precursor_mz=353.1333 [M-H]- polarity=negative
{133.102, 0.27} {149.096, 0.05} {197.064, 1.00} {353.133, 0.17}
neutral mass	354.1402
candidate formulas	C20H22N2O2S (+1.1 ppm), C12H26N4O4S2 (+2.9 ppm), C8H22F3N6O4P (+3.8 ppm), C12H18F4N6O2 (-6.1 ppm); 78 CHNOPSFCl formulas within 10 ppm
formula	C20H22N2O2S
fragments	197.064 C10H13O2S-, 133.102 C10H13-
smiles	CC(C)(C)c1ccc(S(=O)(=O)NCc2nccc3ccccc23)cc1
instrument	Bruker timsTOF Pro 2
collision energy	40 eV
ccs	189.2
